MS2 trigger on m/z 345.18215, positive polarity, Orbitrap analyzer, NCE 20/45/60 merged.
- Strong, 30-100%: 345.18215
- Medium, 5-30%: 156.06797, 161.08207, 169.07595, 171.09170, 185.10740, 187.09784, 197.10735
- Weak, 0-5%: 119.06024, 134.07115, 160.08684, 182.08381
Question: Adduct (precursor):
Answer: [M+H]+
Question: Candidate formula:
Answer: C20H20N6
Question: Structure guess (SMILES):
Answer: c1cccc2nc(C3CC3)n(C3CN(c4cc(C)nc5ccnn45)C3)c12
